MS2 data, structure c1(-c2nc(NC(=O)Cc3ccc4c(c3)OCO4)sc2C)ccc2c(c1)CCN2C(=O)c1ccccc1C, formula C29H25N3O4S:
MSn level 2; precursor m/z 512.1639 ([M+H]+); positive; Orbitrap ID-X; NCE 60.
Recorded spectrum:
strong (>30%): 119.049 [C8H7O+]
medium (5-30%): 91.054 [C7H7+] 135.044 [C8H7O2+] 350.132 [C20H20N3OS+]
weak (<5%): 109.064 [C7H9O+] 230.075 [C12H12N3S+]
